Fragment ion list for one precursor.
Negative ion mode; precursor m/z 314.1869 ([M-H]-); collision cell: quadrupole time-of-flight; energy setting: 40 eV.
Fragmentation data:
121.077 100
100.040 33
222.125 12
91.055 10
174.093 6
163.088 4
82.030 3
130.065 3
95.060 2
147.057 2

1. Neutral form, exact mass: 315.1947
2. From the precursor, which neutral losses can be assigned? C7H8 (toluene) to 222.125
3. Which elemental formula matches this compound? C18H25N3O2
4. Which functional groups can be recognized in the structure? amide, alcohol, benzene ring, pyrazole
5. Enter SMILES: C(O)(CNC(=O)CC(C)c1c(C)n[nH]c1C)Cc1ccccc1
